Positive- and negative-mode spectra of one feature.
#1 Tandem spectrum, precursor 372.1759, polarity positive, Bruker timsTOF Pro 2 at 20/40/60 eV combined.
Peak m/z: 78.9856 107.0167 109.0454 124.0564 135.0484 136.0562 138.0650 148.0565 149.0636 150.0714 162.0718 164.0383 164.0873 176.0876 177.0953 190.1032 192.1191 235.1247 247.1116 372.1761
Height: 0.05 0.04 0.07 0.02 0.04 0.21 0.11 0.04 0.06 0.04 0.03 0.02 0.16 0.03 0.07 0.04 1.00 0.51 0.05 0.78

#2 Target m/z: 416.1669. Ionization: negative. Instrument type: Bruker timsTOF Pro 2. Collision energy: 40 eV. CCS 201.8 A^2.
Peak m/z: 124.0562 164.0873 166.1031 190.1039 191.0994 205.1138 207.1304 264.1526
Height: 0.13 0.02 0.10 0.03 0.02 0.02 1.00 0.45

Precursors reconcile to 371.1686 from 372.1759 as [M+H]+, 371.1687 from 416.1669 as [M+HCOO]-.
What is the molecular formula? C17H26FN3O3S. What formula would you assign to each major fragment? from the [M+HCOO]- precursor, 264.1526 C14H19FN3O-; 207.1304 C12H16FN2-; 190.1039 C12H13FN-; 166.1031 C10H13FN-; 124.0562 C7H7FN-. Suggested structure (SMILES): Cc1cc(F)ccc1N1CCCC(NC(=O)N(C)CCS(C)(=O)=O)C1.
